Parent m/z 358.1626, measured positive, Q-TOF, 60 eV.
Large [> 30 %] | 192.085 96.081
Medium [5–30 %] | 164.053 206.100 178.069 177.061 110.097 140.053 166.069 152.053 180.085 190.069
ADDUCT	[M+H]+
FORMULA	C16H27N3O2S2
SMILES	CN(C)S(=O)(=O)CCN1CCC(c2nc3c(s2)CCCC3)CC1
